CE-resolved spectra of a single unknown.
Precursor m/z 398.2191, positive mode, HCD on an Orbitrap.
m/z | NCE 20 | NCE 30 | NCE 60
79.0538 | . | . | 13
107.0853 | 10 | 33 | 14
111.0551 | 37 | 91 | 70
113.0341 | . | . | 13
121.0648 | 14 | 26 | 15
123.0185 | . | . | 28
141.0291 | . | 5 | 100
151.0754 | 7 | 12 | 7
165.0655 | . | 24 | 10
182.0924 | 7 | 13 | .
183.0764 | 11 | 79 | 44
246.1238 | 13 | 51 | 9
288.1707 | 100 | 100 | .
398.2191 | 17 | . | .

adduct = [M+H]+
fragments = 288.1707 C16H22N3O2+; 246.1238 C13H16N3O2+; 182.0924 C8H12N3O2+; 165.0655 C8H9N2O2+; 151.0754 C9H11O2+; 123.0185 C5H3N2O2+; 121.0648 C8H9O+; 111.0551 C5H7N2O+
formula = C21H27N5O3
smiles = Cc1cnc(OCC23CCCC2CN(C(=O)c2ccc(=O)n(C(C)C)n2)C3)nc1
